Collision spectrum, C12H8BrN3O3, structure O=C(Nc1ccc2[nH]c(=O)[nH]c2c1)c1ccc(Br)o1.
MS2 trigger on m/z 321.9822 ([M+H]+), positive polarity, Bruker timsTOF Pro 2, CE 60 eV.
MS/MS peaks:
186.066 ... 20
176.046 ... 35 (C8H6N3O2+)
172.924 ... 100 (C5H2BrO2+)
149.058 ... 48
148.051 ... 86 (C7H6N3O+)
134.048 ... 32 (C7H6N2O+)
133.040 ... 24 (C7H5N2O+)
121.040 ... 63
120.056 ... 14 (C6H6N3+)
116.934 ... 74 (C3H2Br+)
106.052 ... 14
106.029 ... 13
105.045 ... 28 (C6H5N2+)
93.044 ... 16
CCS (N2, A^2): 173.8
